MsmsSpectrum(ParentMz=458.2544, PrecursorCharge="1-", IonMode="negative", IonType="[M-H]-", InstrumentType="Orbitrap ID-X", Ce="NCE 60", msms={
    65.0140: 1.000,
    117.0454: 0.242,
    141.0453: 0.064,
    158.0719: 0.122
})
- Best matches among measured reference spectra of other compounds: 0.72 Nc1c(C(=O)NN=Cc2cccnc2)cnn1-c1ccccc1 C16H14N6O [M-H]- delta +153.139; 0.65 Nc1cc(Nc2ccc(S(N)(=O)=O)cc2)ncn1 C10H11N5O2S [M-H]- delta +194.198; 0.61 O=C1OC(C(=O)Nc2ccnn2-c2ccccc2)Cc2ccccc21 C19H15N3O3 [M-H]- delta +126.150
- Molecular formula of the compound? C27H33N5O2
- Determine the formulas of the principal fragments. 158.0719 C9H8N3-, 141.0453 C9H5N2-, 117.0454 C7H5N2-, 65.0140 C3HN2-
- Compound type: Pyrazoles
- Output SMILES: Nc1c(C(=O)NCc2ccc(C(=O)NCCCC3CCCCC3)cc2)cnn1-c1ccccc1
